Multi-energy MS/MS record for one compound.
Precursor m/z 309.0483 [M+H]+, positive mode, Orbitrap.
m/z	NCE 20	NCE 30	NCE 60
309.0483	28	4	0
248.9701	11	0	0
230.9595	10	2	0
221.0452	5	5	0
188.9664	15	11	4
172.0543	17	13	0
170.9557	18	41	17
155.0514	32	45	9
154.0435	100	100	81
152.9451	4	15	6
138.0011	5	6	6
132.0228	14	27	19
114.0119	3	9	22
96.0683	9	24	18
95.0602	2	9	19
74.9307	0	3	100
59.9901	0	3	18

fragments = 154.0435 C6H8N3S+; 114.0119 C3H4N3S+
formula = C12H12N4O2S2
smiles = C=CCn1c(CSc2ccccc2[N+](=O)[O-])n[nH]c1=S
